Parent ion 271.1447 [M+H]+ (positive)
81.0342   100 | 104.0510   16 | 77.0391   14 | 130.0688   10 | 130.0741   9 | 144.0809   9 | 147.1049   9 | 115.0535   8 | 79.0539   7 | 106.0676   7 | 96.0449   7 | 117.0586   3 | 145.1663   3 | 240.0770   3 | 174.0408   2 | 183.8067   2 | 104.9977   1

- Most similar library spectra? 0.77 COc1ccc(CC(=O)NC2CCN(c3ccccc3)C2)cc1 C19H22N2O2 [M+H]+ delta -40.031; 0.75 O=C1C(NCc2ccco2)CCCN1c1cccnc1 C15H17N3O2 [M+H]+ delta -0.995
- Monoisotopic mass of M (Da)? 270.1368
- Which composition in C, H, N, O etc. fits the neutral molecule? C16H18N2O2
- In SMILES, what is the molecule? O=C1C(NCc2ccco2)CCCN1c1ccccc1
- Which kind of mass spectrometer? Bruker timsTOF Pro 2
- CE: 60 eV
- Collision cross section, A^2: 230.8
